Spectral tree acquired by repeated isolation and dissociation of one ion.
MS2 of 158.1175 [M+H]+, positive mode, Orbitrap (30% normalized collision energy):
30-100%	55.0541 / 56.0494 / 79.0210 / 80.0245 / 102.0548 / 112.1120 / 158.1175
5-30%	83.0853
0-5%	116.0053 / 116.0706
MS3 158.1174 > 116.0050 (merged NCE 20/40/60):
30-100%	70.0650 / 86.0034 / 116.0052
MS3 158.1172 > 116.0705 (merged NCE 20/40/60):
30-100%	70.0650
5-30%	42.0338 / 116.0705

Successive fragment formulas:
C8H16NO2+ -(C3H6)-> C5H10NO2+
State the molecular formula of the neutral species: C8H15NO2. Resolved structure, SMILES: C(C(=O)O)N1C(C)CCC1C.
